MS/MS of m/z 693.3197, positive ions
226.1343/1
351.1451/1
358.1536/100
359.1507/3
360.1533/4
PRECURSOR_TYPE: [2M+Na]+. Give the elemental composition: C17H22FN3O3. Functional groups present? amide, tertiary amine, pyrrolidine, furan. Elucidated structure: o1nc(C)c(CN2CC(F)CC2CNC(=O)c2ccoc2C)c1C. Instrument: Bruker timsTOF Pro 2. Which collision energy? 40 eV. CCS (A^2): 250.3.
